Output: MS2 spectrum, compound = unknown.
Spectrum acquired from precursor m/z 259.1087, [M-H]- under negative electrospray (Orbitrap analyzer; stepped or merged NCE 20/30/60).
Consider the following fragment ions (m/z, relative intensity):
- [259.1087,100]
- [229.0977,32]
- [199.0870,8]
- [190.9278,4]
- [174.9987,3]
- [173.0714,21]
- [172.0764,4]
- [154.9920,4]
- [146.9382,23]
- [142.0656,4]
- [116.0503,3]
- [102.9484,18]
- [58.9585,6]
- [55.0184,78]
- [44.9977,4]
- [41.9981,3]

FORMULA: C14H16N2O3
SMILES: CN1Cc2c(NC(=O)C3(C)COC3)cccc2C1=O
